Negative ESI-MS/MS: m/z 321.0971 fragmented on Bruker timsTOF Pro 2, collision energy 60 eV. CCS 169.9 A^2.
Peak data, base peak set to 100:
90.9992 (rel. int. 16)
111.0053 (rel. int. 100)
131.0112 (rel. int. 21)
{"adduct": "[M-H]-", "precursor_ion": "C15H12F3N4O-", "formula": "C15H13F3N4O", "rdbe": "10", "smiles": "O=C(Nc1cncnc1N1CCCC1)c1ccc(F)c(F)c1F"}
